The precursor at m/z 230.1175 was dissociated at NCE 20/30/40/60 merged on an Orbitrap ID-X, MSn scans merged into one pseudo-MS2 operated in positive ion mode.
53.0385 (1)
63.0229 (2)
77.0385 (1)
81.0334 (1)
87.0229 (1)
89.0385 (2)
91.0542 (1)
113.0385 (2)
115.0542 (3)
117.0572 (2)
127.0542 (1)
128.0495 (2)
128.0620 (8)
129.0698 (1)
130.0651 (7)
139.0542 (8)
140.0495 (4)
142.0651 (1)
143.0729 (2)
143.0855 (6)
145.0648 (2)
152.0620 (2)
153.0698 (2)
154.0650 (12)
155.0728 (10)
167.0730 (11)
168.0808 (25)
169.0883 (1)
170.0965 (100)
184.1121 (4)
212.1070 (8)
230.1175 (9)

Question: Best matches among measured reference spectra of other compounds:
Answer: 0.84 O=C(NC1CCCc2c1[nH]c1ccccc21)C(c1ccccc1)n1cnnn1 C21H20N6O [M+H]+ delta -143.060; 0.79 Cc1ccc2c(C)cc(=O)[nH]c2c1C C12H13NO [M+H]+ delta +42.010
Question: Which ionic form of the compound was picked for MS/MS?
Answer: [M+H]+
Question: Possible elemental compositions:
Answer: C14H15NO2 (-0.2 ppm), C7H15N7S (-3.2 ppm), C9H16ClN5 (+3.5 ppm), C9H18F3NS (-4.3 ppm); 6 CHNOPSFCl formulas within 5 ppm
Question: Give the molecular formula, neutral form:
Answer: C14H15NO2
Question: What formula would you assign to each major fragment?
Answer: 212.1070 C14H14NO+, 170.0965 C12H12N+, 168.0808 C12H10N+, 167.0730 C12H9N+, 155.0728 C11H9N+, 154.0650 C11H8N+, 139.0542 C11H7+, 128.0620 C10H8+
Question: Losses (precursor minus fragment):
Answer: H2O (water) to 212.1070, C2H4O2 (acetic acid) to 170.0965
Question: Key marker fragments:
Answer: 130.0651 = indolylmethyl (quinolinium)
Question: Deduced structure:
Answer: O=C(O)CC1CCCc2c1[nH]c1ccccc21
Question: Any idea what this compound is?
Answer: 2-(2,3,4,9-tetrahydro-1H-carbazol-1-yl)acetic acid
